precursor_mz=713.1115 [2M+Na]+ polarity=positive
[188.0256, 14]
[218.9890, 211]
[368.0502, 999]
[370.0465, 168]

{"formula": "C16H15N3O2S2", "smiles": "COC(=O)C(Sc1nnc(-c2cccs2)n1C)c1ccccc1", "instrument": "Bruker timsTOF Pro 2", "collision_energy": "40 eV", "ccs": "250.1"}
